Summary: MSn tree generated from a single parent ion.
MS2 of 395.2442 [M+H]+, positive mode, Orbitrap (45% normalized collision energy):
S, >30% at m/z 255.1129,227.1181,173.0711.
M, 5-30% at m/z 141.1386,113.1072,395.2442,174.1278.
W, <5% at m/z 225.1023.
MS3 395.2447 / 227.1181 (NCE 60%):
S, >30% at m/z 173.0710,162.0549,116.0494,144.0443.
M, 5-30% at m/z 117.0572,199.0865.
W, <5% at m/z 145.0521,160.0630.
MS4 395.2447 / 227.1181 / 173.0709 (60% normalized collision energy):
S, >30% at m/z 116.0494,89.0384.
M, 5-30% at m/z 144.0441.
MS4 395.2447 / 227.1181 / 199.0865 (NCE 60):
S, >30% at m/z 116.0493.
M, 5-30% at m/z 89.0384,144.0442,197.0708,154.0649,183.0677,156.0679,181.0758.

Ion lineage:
C23H31N4O2+, minus C9H16N2O gives C14H15N2O+, minus C4H6 gives C10H9N2O+
C23H31N4O2+, minus C9H16N2O gives C14H15N2O+, minus C2H4 gives C12H11N2O+
Question: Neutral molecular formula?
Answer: C23H30N4O2
Question: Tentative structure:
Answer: O=C(C1CCN(c2ccc3cccc(O)c3n2)CC1)N1CCC(N2CCCC2)C1
